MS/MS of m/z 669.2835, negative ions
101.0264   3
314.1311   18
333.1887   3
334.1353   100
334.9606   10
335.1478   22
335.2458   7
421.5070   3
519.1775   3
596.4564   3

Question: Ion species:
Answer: [2M-H]-
Question: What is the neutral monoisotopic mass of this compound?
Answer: 335.1445
Question: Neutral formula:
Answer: C17H19F2N3O2
Question: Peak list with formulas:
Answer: 314.1311 C17H17FN3O2-
Question: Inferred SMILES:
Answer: Cc1ccc(-n2[nH]c(C(=O)NC3(C(F)F)CCCC3)cc2=O)cc1
Question: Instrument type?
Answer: Bruker timsTOF Pro 2
Question: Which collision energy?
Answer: 60 eV
Question: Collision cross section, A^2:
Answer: 257.2
